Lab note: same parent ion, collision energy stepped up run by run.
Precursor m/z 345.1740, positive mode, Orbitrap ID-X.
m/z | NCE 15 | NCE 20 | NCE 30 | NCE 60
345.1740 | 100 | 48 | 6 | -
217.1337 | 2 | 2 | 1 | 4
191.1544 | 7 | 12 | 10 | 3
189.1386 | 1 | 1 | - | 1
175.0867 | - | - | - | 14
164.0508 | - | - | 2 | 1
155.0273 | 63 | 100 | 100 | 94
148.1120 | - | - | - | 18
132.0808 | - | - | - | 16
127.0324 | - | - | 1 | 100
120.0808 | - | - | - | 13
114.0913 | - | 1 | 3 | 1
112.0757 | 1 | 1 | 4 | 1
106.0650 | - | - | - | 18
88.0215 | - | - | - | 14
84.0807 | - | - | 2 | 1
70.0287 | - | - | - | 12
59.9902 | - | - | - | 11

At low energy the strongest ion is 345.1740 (C18H25N4OS+), but at high energy 127.0324 (C5H7N2S+) outgrows it.
Adduct	[M+H]+
Formula	C18H24N4OS
Smiles	CCNc1ncc(C(=O)N2CCN(c3ccccc3)CC2CC)s1
